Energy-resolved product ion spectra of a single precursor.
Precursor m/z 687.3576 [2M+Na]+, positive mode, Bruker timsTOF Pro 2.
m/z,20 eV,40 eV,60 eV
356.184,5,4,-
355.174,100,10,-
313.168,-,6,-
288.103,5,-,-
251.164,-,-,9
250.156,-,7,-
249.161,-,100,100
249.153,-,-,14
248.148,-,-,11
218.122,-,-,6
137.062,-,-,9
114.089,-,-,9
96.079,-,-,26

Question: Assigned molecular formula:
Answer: C17H24N4O3
Question: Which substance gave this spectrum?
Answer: N-{1-[(5-methyl-1,2,4-oxadiazol-3-yl)methyl]piperidin-3-yl}-3-(propan-2-yl)furan-2-carboxamide
Question: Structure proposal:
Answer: Cc1nc(CN2CCCC(NC(=O)c3occc3C(C)C)C2)no1
